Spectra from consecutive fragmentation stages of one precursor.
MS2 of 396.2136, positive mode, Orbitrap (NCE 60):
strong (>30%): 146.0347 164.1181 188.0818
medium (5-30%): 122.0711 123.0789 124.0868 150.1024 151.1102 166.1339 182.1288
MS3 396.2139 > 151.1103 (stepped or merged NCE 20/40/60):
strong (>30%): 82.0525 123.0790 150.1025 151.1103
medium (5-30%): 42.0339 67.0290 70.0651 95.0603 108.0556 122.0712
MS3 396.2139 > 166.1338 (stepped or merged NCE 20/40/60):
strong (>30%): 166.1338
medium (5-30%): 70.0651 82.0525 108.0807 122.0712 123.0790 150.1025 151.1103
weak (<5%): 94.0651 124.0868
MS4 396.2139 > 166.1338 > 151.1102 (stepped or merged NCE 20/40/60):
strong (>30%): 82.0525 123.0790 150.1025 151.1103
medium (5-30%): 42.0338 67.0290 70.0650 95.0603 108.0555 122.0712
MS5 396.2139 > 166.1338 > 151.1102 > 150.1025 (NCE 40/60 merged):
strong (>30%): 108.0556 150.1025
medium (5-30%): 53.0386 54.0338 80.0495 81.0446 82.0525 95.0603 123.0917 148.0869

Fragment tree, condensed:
C20H26N7O2+ -(C12H13N4O2)-> C8H13N3+
C20H26N7O2+ -(C11H10N4O2)-> C9H16N3+ -(CH3)-> C8H13N3+ -(H)-> C8H12N3+
{"adduct": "[M+H]+", "formula": "C20H25N7O2", "smiles": "CC(C)n1ncc2cc(C(=O)NC3CCCN(c4cc(C)nn4C)C3=O)cnc21"}
